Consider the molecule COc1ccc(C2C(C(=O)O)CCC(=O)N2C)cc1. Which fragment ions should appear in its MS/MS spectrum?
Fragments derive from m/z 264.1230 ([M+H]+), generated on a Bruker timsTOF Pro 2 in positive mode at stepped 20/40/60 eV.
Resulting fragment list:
[
264.1246  19
246.1136  25
220.1339  17
218.1178  5
215.0710  36
204.1029  5
173.0604  100
147.0810  48
145.0657  19
132.0575  10
131.0501  9
130.0418  4
121.0654  12
117.0706  7
115.0553  17
107.0501  5
104.0625  4
103.0545  4
102.0472  9
91.0554  23
]
